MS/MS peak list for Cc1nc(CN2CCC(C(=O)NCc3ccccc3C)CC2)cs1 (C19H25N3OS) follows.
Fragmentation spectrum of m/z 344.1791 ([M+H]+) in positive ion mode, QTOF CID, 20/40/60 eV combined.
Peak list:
mz | I
70.995 | 0.24
82.065 | 0.04
105.070 | 0.17
112.022 | 0.82
195.095 | 0.05
223.090 | 0.62
225.088 | 0.04
344.180 | 1.00
Collision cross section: 186.2
